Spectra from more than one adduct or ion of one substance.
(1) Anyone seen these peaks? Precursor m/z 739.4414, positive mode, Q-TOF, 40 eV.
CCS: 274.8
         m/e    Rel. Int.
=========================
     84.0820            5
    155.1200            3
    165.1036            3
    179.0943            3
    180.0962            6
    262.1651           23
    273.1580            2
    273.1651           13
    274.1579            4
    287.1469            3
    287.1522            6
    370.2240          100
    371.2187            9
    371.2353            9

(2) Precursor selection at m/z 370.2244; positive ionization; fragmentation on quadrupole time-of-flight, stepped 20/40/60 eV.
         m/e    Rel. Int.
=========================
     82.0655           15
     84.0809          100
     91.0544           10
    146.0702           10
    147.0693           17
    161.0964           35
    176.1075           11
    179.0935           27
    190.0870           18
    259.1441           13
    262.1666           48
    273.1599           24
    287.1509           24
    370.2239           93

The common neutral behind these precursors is 369.2171 from 739.4414 as [2M+H]+; 369.2171 from 370.2244 as [M+H]+.
Question: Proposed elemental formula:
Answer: C20H27N5O2
Question: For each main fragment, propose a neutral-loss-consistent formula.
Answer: from the [2M+H]+ precursor, 370.2240 C20H28N5O2+; 287.1522 C15H19N4O2+; 262.1651 C13H20N5O+; 179.0943 C8H11N4O+; 84.0820 C5H10N+
Question: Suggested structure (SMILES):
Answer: COc1ccccc1C1CCCN1C(=O)c1nnn(C2CCNCC2)c1C
